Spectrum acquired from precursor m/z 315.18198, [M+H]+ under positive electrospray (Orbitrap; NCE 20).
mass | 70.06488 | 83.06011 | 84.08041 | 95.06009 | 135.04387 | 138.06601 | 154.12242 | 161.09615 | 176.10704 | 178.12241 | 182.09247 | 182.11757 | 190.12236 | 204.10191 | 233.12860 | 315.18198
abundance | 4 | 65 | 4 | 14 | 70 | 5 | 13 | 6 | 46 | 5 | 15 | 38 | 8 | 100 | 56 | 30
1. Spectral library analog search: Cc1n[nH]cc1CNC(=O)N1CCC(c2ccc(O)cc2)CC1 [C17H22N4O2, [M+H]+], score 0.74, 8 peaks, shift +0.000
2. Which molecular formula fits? C17H22N4O2
3. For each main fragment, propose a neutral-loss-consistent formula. 233.12860 C13H17N2O2+; 204.10191 C12H14NO2+; 176.10704 C11H14NO+; 95.06009 C5H7N2+; 83.06011 C4H7N2+
4. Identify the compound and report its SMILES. COc1cccc(C2CCCN2C(=O)NCc2cnn(C)c2)c1
